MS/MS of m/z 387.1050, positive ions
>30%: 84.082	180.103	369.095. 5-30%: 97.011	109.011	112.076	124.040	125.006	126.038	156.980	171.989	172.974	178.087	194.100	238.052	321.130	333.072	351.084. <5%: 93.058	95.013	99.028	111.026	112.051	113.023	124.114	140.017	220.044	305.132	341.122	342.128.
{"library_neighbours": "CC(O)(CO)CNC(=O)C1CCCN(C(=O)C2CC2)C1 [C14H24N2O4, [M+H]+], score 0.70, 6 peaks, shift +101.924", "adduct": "[M+H]+", "formula": "C16H22N2O5S2", "fragments": "369.095 C16H21N2O4S2+, 351.084 C16H19N2O3S2+, 172.974 C6H5O2S2+, 171.989 C6H6NOS2+, 156.980 C6H5OS2+, 112.076 C6H10NO+, 109.011 C6H5S+, 84.082 C5H10N+", "groups": "carboxylic acid, amide, sulfonamide, piperidine, thiophene", "smiles": "C1(C(=O)O)CC1C(=O)NCCc1ccc(S(=O)(=O)N2CCCCC2)s1", "instrument": "Bruker timsTOF Pro 2", "collision_energy": "stepped 20/40/60 eV", "ccs": "176.4"}
